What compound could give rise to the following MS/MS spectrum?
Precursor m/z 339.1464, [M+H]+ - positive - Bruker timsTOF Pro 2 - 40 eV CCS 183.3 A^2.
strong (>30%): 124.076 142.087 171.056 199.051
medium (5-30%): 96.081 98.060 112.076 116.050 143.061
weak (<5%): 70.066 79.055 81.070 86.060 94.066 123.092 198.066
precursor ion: C18H19N4O3+
fragments: 199.051 C11H7N2O2+; 171.056 C10H7N2O+; 124.076 C7H10NO+; 98.060 C5H8NO+; 96.081 C6H10N+
formula: C18H18N4O3
smiles: O=C(c1cccc(Oc2cnccn2)c1)N1CC(N2CCCC2=O)C1
